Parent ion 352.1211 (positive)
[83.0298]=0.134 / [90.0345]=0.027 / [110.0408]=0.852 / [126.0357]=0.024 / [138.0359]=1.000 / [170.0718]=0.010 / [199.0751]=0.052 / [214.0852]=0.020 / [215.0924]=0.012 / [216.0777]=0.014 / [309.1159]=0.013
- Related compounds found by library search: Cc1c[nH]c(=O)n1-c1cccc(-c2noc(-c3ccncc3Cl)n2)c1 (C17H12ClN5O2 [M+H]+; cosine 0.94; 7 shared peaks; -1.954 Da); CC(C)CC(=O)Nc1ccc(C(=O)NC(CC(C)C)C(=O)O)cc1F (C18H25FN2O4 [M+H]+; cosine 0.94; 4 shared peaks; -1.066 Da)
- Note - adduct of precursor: [M+H]+
- Formula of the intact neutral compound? C18H14FN5O2
- Deduce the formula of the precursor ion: C18H15FN5O2+
- What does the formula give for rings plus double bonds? 14
- What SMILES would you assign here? Cc1cnc(F)cc1-c1nc(-c2cccc(-n3c(C)c[nH]c3=O)c2)no1
- Instrument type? Bruker timsTOF Pro 2
- CE: 40 eV
- CCS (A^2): 191.4
